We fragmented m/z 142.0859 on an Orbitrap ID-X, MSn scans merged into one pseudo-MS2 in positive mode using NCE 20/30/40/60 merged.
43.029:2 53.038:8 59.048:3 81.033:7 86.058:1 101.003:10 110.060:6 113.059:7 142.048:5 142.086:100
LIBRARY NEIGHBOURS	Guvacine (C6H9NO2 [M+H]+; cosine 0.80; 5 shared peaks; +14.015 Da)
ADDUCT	[M+H]+
FORMULA	C7H11NO2
FRAGMENTS	113.059 C6H9O2+; 110.060 C6H8NO+; 81.033 C5H5O+; 59.048 C3H7O+; 53.038 C4H5+
CLASS	Alkaloids and derivatives
SMILES	COC(=O)C1=CCCNC1
NAME	Guvacoline
